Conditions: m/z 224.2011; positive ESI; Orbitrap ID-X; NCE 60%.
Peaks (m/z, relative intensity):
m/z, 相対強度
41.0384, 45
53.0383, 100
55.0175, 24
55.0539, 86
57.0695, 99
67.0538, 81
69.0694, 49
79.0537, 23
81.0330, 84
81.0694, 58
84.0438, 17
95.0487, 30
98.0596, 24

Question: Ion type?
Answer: [M+H]+
Question: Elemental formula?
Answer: C14H25NO
Question: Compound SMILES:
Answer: CCCCCC=CC=CC(=O)NCC(C)C
Question: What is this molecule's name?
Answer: Pellitorine
Question: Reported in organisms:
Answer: Piper longum, Zanthoxylum gilletii and 37 more
